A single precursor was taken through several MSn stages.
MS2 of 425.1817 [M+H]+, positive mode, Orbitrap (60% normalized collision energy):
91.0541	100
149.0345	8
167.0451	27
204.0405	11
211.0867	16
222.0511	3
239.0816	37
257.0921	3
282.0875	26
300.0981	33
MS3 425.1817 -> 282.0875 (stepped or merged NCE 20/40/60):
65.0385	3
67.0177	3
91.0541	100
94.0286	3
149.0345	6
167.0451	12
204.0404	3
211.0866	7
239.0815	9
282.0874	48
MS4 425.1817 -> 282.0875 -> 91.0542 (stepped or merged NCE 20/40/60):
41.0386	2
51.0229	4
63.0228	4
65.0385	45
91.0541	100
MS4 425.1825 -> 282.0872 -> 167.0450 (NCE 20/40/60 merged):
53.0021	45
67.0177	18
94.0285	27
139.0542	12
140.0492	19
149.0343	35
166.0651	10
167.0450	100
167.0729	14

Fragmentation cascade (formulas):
C22H25N4O5+ -(C7H13NO2)-> C15H12N3O3+ -(C8H5N3O3)-> C7H7+
Question: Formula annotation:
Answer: C22H24N4O5
Question: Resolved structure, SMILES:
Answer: c1ccc(Cn2c(=O)[nH]c3c(C(=O)N4CCC(C(=O)OC)CC4)cn(C)c3c2=O)cc1
